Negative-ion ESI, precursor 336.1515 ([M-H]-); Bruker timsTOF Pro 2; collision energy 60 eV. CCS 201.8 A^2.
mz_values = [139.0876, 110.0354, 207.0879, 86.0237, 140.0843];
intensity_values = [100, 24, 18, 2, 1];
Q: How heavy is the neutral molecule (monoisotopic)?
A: 337.1572
Q: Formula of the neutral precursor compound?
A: C15H23N5O2S
Q: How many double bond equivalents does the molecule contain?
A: 7
Q: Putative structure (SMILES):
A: CCC(CC)c1nnc(NC(=O)N2CC(=O)N(CC3CC3)C2)s1
